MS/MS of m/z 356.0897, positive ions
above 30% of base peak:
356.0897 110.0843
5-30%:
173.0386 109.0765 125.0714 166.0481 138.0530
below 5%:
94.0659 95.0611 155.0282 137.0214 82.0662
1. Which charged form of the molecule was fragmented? [M+H]+
2. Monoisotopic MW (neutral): 355.0814
3. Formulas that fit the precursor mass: C12H16F3N3O4S (+3.0 ppm), C11H19Cl2F4N3O (-4.8 ppm), C8H18F4N5O2PS (-8.7 ppm); 115 CHNOPSFCl formulas within 10 ppm
4. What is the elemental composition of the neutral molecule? C12H16F3N3O4S
5. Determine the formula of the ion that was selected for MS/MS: C12H17F3N3O4S+
6. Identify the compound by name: (3S,4S)-4-(trifluoromethyl)-1-[(1,3,5-trimethyl-1H-pyrazol-4-yl)sulfonyl]pyrrolidine-3-carboxylic acid
7. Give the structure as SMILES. Cc1nn(C)c(C)c1S(=O)(=O)N1CC(C(=O)O)C(C(F)(F)F)C1
8. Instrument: Bruker timsTOF Pro 2
9. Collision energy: 20/40/60 eV combined
10. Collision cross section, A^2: 171.2
